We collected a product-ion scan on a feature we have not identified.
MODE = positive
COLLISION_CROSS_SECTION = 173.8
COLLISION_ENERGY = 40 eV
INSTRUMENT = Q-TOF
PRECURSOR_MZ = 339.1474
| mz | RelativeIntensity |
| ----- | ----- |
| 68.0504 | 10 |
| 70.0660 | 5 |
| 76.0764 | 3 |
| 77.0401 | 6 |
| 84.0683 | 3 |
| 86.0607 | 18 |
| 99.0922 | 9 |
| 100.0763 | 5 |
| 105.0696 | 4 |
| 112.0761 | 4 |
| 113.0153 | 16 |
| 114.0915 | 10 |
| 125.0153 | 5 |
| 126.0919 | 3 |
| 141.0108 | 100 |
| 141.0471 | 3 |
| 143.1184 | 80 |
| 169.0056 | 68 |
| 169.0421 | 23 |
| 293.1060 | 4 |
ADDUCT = [M+H]+
FORMULA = C17H23ClN2O3
SMILES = CCOc1c(Cl)cccc1CC(=O)N1CC2OCCN(C)C2C1
